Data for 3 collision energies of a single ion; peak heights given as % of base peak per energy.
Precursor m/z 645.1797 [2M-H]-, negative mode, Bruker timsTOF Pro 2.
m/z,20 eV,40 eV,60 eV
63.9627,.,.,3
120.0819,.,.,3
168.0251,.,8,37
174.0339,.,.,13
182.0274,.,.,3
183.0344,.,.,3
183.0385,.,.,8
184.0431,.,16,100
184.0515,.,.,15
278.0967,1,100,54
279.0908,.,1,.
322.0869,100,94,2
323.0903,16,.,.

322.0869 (C14H16N3O4S-) rules the low-energy spectrum, and 184.0431 (C8H10NO2S-) rules the high-energy one.
Based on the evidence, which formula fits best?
C14H17N3O4S
Chemical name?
2-ethyl-5-{[(1-methyl-1H-pyrazol-4-yl)methyl]sulfamoyl}benzoic acid
Tentative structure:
O=S(=O)(NCc1cnn(C)c1)c1ccc(CC)c(C(=O)O)c1
